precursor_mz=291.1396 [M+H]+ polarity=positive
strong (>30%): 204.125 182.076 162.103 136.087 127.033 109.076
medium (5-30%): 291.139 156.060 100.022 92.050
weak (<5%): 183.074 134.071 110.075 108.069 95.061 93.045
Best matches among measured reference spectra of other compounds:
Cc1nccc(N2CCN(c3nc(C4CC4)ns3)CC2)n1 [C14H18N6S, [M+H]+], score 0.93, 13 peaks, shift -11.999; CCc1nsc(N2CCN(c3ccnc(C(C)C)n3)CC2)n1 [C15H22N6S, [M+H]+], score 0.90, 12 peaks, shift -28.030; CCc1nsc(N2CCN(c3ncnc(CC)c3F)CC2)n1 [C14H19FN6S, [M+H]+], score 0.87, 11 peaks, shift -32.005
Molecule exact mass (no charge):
290.1314
Possible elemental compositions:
C8H21F2N4O3P (+1.3 ppm), C13H18N6S (+3.3 ppm), C11H21F3O5 (-6.2 ppm); 26 CHNOPSFCl formulas within 10 ppm
What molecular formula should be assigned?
C13H18N6S
Key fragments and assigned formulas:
182.076 C8H12N3S+; 162.103 C9H12N3+; 156.060 C6H10N3S+; 136.087 C7H10N3+; 134.071 C7H8N3+; 127.033 C5H7N2S+; 95.061 C5H7N2+; 93.045 C5H5N2+
Elucidated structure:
CCc1nsc(N2CCN(c3cc(C)ncn3)CC2)n1
Instrument:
Bruker timsTOF Pro 2
Collision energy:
40 eV
Collision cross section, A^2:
171.8
